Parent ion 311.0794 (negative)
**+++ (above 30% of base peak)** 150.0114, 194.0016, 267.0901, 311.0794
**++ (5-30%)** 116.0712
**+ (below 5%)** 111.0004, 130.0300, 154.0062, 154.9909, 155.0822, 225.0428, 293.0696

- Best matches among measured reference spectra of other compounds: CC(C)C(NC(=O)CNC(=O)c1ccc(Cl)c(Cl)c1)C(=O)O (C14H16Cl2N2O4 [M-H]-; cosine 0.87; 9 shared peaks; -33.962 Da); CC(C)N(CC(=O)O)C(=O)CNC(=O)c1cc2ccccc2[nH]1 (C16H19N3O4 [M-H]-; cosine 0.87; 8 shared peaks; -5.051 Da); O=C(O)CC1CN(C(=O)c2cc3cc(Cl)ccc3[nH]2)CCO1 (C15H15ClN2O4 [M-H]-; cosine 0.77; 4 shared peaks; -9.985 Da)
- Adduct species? [M-H]-
- Formulas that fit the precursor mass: C9H18Cl2N6O2 (-0.5 ppm), C14H17ClN2O4 (-3.2 ppm), C12H16ClF3N2O2 (+4.6 ppm), C15H15ClF2N2O (+8.3 ppm), C12H22ClFN2S2 (-9.7 ppm); 56 CHNOPSFCl formulas within 10 ppm
- Deduce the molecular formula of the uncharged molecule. C14H17ClN2O4
- The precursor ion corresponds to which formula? C14H16ClN2O4-
- Putative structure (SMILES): CC(C)N(CC(=O)O)C(=O)CNC(=O)c1cccc(Cl)c1
- Instrument: Bruker timsTOF Pro 2
- CE: 20/40/60 eV combined
- Collision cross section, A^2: 183.3
